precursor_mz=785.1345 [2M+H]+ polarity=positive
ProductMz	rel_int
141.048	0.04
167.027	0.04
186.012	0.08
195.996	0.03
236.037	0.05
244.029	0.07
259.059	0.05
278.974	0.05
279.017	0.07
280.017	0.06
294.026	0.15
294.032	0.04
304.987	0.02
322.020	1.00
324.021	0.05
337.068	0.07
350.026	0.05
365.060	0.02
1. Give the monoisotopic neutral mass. 392.0622
2. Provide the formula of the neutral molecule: C16H14ClFN6OS
3. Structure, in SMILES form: c12sc(NC(=O)c3cn(-c4cccc(Cl)c4F)nn3)nc1CCN(C)C2
4. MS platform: Bruker timsTOF Pro 2
5. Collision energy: 60 eV
